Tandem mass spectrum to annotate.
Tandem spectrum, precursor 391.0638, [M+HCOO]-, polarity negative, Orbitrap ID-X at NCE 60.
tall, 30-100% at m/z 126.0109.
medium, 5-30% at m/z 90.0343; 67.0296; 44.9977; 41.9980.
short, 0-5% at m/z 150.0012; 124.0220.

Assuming [M+HCOO]-, subtracting the adduct gives 391.0638 - 44.9982 = 346.0656 Da for the neutral.
A 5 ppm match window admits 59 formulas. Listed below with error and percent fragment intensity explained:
C16H15ClN4OS +0.3 ppm, 100%
C13H18N2O5S2 -0.3 ppm, 100%
C9H14F4N6S2 -0.4 ppm, 100%
C9H6F4N10O -1.8 ppm, 100%
C8H10F4N6O5 +2.1 ppm, 100%
Coverage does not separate C16H15ClN4OS from C13H18N2O5S2; the formula is C16H15ClN4OS (+0.3 ppm, RDBE 11).
Interpreting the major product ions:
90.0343 C6H4N-, loss of C11H12ClN3O3S
67.0296 C3H3N2-, loss of C14H13ClN2O3S
41.9980 CNO-, loss of C16H16ClN3O2S; cyanate
Which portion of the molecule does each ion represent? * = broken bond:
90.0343 *Nc1ccccc1*
67.0296 *n1cccn1
In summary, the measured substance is O=C(NCC(c1ccsc1)n1cccn1)Nc1ccccc1Cl, of composition C16H15ClN4OS.
Can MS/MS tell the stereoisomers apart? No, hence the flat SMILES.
